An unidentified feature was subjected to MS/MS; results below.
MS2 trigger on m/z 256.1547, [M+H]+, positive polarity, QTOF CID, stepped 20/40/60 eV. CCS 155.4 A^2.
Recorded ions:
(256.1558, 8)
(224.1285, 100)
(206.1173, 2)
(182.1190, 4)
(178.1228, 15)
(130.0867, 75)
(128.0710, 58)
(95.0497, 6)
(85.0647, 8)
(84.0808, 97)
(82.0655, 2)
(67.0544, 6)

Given [M+H]+, one obtains M = 256.1547 - 1.0073 = 255.1474 Da.
8 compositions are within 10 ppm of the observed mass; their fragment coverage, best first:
C13H21NO4 +1.4 ppm, 100%
C7H22N5O3P +5.5 ppm, 81%
C11H23F2NOS +2.3 ppm, 55%
C13H21NO4 was retained as the molecular formula: +1.4 ppm, RDBE 4, best fragment agreement.
Taking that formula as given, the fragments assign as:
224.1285 C12H18NO3+, loss of methanol (CH4O)
178.1228 C11H16NO+, loss of C2H6O3
130.0867 C6H12NO2+, loss of C7H10O2
128.0710 C6H10NO2+, loss of C7H12O2
85.0647 C5H9O+, loss of C8H13NO3
84.0808 C5H10N+, loss of C8H12O4; tetrahydropyridinium (piperidine type)
67.0544 C5H7+, loss of C8H15NO4
Fragment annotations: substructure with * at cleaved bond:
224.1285 *C1(CC(=O)N2CCCCC2C(=O)O)CCC1
178.1228 *C1CCCCN1C(=O)CC1(*)CCC1
130.0867 *N1CCCCC1C(=O)O
128.0710 *N1CCCCC1C(=O)O
It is (2R)-1-[2-(1-methoxycyclobutyl)acetyl]piperidine-2-carboxylic acid, C13H21NO4; SMILES string COC1(CC(=O)N2CCCCC2C(=O)O)CCC1.
